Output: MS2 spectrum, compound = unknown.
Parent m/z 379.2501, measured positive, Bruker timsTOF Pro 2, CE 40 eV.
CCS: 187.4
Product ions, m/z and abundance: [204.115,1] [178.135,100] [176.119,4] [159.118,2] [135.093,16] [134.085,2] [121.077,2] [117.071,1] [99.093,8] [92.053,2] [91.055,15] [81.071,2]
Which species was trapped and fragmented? [M+H]+
Calculated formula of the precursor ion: C23H31N4O+
Assigned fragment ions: 178.135 C10H16N3+; 176.119 C10H14N3+; 135.093 C8H11N2+; 99.093 C5H11N2+; 91.055 C7H7+
Peak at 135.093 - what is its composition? C8H11N2+
Loss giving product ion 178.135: C13H15NO
Neutral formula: C23H30N4O
Annotated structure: O=C(NC(c1ccccc1)C1CCCC1)N1CCN(Cc2ccccn2)CC1
